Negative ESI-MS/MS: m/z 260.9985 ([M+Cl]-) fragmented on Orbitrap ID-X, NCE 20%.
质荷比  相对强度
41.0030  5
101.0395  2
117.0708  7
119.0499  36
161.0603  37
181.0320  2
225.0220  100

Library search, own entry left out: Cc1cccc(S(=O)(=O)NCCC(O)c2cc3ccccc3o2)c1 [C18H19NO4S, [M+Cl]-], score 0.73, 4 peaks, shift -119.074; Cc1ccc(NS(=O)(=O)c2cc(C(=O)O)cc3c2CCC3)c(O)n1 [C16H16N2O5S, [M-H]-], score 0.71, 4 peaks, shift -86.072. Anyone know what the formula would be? C10H10O4S. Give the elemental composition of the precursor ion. C10H10ClO4S-. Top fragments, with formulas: 225.0220 C10H9O4S-; 161.0603 C10H9O2-; 119.0499 C8H7O-. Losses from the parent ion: ClH (hydrogen chloride) to 225.0220. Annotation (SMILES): O=C(O)CC1CS(=O)(=O)c2ccccc21.
